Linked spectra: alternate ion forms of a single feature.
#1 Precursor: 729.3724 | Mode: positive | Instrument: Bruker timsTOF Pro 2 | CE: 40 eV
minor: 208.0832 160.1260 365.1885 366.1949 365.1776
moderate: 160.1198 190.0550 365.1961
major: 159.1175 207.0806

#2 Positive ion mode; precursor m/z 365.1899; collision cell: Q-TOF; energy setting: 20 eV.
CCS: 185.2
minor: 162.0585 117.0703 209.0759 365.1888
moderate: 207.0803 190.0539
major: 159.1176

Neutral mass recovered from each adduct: 364.1826 from 729.3724 as [2M+H]+; 364.1826 from 365.1899 as [M+H]+.
- Which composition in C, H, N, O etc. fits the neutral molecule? C19H28N2O3S
- Label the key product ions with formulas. from the [2M+H]+ precursor, 190.0550 C7H12NO3S+, 159.1175 C12H15+
- Annotated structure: CC1(C)CCC(NC(=O)C2CCN(S(C)(=O)=O)CC2)c2ccccc21
- Name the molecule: N-(4,4-dimethyl-1,2,3,4-tetrahydronaphthalen-1-yl)-1-methanesulfonylpiperidine-4-carboxamide
